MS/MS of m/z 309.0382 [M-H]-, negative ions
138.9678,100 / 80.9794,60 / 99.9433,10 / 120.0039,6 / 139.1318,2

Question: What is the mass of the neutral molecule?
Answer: 310.0446
Question: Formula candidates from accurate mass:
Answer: C9H11FN2O9 (+2.0 ppm), C13H14N2O3S2 (+2.9 ppm), C12H19ClO3S2 (-3.0 ppm); 85 CHNOPSFCl formulas within 10 ppm
Question: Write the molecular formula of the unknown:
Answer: C13H14N2O3S2
Question: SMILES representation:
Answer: O=C(O)CN1CCN(C(=O)c2cc3sccc3s2)CC1
Question: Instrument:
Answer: Bruker timsTOF Pro 2
Question: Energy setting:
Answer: 60 eV
Question: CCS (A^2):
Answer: 190.5
